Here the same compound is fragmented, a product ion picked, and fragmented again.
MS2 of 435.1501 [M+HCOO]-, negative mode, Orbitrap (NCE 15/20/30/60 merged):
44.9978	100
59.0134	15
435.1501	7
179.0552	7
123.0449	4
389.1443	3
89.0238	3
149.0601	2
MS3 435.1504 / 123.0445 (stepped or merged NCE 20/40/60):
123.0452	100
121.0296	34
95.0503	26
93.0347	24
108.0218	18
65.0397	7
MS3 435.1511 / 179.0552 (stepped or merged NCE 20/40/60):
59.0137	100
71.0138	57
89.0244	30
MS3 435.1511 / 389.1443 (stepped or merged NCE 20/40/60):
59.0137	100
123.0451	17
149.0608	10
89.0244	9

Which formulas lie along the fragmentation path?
C18H27O12-, minus C11H20O10 gives C7H7O2-
C18H27O12-, minus C12H16O6 gives C6H11O6-
C18H27O12-, minus CH2O2 gives C17H25O10-
FORMULA: C17H26O10
NP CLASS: Terpenoids > Monoterpenoids > Iridoids monoterpenoids
SMILES: CC(=O)OC1(C)CCC2(O)C=COC(OC3OC(CO)C(O)C(O)C3O)C21
NAME: reptoside
